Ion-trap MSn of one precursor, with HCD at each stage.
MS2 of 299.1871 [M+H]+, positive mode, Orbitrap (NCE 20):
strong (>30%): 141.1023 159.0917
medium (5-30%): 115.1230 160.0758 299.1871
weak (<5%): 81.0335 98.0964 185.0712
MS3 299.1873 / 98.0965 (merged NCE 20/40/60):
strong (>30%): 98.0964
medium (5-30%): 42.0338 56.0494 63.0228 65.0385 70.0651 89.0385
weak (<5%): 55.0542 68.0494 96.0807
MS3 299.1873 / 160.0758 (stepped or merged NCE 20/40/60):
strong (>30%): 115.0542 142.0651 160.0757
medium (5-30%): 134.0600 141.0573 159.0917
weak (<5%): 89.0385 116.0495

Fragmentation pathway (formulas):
C17H23N4O+, minus C11H11N3O gives C6H12N+
Formula: C17H22N4O
Smiles: CN1CCCC1CNC(=O)NCc1cccc2cccnc12
